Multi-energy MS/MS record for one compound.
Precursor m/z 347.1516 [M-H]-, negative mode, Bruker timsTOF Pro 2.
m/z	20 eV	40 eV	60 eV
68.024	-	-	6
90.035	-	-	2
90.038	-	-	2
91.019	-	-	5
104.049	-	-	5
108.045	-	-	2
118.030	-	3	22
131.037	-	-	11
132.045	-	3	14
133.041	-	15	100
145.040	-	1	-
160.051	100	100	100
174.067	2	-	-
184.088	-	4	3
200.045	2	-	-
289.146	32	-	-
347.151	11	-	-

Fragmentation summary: 289.146 C18H17N4-; 160.051 C8H6N3O-; 132.045 C8H6NO-; 118.030 C7H4NO-
What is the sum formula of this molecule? C20H20N4O2
Assigned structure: O=C(COc1cccc(-n2cncn2)c1)NC(c1ccccc1)C1CC1
